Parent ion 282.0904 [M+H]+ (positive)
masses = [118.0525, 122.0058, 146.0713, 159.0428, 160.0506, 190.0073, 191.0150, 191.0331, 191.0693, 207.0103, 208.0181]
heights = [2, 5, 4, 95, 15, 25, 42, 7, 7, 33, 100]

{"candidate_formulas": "C12H15N3O3S (-1.0 ppm), C9H13F2N3O5 (+2.8 ppm), C20H11NO (-3.3 ppm); 15 CHNOPSFCl formulas within 5 ppm", "formula": "C12H15N3O3S", "fragments": "208.0181 C8H6N3O2S+, 190.0073 C8H4N3OS+, 160.0506 C8H6N3O+, 159.0428 C8H5N3O+, 146.0713 C8H8N3+", "smiles": "CCC[S+]([O-])c1ccc2nc(NC(=O)OC)[nH]c2c1", "name": "Ricobendazole", "instrument": "Orbitrap ID-X", "collision_energy": "NCE 60"}
